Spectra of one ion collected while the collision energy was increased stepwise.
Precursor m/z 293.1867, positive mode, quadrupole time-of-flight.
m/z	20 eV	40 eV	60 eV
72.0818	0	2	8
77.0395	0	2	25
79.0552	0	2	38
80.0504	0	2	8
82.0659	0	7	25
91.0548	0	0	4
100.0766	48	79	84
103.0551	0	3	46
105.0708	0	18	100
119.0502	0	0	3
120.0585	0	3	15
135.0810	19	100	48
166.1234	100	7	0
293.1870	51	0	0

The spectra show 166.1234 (C10H16NO+) as the strongest signal at low energy, with 105.0708 (C8H9+) taking its place at high energy.
Q: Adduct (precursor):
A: [M+H]+
Q: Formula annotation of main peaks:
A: 166.1234 C10H16NO+, 135.0810 C9H11O+, 120.0585 C8H8O+, 105.0708 C8H9+, 103.0551 C8H7+, 100.0766 C5H10NO+, 82.0659 C5H8N+, 79.0552 C6H7+
Q: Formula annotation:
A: C16H24N2O3
Q: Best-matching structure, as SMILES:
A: COc1ccccc1CCN(C)C(=O)C1NCCOC1C
